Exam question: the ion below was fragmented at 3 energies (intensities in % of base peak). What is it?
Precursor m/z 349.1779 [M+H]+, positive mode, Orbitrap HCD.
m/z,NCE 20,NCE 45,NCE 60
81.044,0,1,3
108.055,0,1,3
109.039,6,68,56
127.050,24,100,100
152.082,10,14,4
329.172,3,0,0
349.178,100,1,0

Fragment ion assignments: 152.082 C7H10N3O+; 109.039 C5H5N2O+. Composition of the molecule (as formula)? C16H21FN6O2. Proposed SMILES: CC(C)c1nc(N2CCN(C(=O)c3cn(C)cn3)CC2)[nH]c(=O)c1F.
